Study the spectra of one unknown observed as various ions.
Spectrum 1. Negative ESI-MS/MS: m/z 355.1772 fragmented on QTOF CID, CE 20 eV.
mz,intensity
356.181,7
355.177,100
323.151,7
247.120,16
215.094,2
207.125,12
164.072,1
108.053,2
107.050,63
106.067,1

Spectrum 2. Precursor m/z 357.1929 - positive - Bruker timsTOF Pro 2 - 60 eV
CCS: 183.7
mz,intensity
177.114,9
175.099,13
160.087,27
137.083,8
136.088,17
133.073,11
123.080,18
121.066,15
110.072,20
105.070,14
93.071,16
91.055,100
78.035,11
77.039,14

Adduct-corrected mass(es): 356.1845 from 355.1772 as [M-H]-, 356.1856 from 357.1929 as [M+H]+.
{"formula": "C19H24N4O3", "fragments": "from the [M+H]+ precursor, 160.087 C9H10N3+, 136.088 C7H10N3+, 123.080 C8H11O+, 110.072 C5H8N3+, 91.055 C7H7+", "smiles": "O(CC(=O)N1CC(OC)CC1c1nc(C2CC2)n[nH]1)c1ccc(C)cc1"}
